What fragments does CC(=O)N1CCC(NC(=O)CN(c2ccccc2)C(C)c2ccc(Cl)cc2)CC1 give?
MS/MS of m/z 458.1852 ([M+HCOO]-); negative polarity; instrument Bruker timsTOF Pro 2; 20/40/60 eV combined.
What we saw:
112.076 4 <C6H10NO->
141.103 25 <C7H13N2O->
183.114 13 <C9H15N2O2->
232.145 9 <C13H18N3O->
274.157 9 <C15H20N3O2->
412.181 100 <C23H27ClN3O2->
